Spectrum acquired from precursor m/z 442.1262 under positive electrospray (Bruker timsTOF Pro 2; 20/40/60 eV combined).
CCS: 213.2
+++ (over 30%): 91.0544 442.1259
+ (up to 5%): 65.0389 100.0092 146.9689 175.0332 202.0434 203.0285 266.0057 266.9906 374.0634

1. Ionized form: [M+H]+
2. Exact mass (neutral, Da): 441.1181
3. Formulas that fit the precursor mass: C22H23N3O3S2 (+1.9 ppm), C25H14F3N5 (-2.7 ppm), C13H30Cl2FN5O2S2 (-2.9 ppm), C19H25ClFN5S2 (-7.9 ppm), C18H23F4NO5S (-9.9 ppm); 249 CHNOPSFCl formulas within 10 ppm
4. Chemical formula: C22H23N3O3S2
5. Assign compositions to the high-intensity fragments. 374.0634 C17H16N3O3S2+; 100.0092 C3H4N2S+; 91.0544 C7H7+
6. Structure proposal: O=C(c1ccc(S(=O)(=O)Nc2nccs2)cc1)N(Cc1ccccc1)CC1CCC1
